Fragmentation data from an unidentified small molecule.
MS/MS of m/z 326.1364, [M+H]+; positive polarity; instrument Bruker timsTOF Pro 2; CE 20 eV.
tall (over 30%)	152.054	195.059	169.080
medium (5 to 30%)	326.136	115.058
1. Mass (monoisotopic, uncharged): 325.1283
2. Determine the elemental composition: C15H23N3OS2
3. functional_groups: urea, thioether, thiazole
4. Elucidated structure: CC(NC(=O)NCC1(C)CCCS1)c1csc(C2CC2)n1
